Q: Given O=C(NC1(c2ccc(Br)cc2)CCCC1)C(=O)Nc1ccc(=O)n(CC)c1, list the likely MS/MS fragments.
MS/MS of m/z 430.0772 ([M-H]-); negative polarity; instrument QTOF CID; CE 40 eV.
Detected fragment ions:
78.918:6 <Br->; 108.033:86 <C5H4N2O->; 109.040:7 <C5H5N2O->; 135.019:41 <C6H3N2O2->; 137.071:100 <C7H9N2O->; 203.120:22 <C12H15N2O->
Ion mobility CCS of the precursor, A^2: 223.3
